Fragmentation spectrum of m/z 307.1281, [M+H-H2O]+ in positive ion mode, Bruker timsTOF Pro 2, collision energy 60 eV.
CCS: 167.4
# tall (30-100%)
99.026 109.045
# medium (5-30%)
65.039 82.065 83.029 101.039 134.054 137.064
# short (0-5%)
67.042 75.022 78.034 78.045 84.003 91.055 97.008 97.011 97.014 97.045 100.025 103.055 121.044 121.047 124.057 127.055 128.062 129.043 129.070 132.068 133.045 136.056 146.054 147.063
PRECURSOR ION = C16H20FN2OS+
FRAGMENTS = 109.045 C7H6F+; 99.026 C5H7S+; 65.039 C5H5+
DIAGNOSTIC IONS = 109.045 = fluorobenzyl
FORMULA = C16H21FN2O2S
RDBE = 7
SMILES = O=C(NCC1(O)CCSC1)NCC1(c2ccccc2F)CC1
NAME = 3-{[1-(2-fluorophenyl)cyclopropyl]methyl}-1-[(3-hydroxythiolan-3-yl)methyl]urea
